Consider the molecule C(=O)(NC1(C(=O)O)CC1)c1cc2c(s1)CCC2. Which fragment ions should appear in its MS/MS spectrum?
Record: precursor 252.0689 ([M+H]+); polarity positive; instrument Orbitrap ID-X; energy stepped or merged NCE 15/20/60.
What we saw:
INTENSE (over 30%): 151.0212
MODERATE (5 to 30%): 79.0541, 123.0262
FAINT (up to 5%): 44.9793, 252.0691
